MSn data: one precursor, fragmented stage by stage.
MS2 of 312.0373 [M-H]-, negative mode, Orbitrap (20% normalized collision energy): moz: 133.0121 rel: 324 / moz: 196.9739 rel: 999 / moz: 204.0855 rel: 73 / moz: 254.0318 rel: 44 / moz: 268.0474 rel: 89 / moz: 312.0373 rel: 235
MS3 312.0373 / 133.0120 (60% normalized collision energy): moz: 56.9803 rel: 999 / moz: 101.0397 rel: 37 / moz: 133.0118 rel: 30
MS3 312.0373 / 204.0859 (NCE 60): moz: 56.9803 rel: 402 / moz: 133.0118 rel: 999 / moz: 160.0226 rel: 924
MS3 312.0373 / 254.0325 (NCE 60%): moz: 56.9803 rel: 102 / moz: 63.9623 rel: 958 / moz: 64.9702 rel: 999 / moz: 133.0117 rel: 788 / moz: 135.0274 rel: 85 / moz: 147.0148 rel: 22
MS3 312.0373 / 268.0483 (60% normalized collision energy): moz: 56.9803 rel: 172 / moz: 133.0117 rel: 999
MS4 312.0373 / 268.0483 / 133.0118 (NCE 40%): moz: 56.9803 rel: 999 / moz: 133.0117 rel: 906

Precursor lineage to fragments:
C13H14NO4S2-, minus C5H9NO4S gives C8H5S-
C13H14NO4S2-, minus C2H2O2 gives C11H12NO2S2-
C13H14NO4S2-, minus CO2 gives C12H14NO2S2-, minus C4H9NO2S gives C8H5S-
Question: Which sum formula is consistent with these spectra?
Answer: C13H15NO4S2
Question: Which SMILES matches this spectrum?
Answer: CCCN(CC(=O)O)S(=O)(=O)c1csc2ccccc12
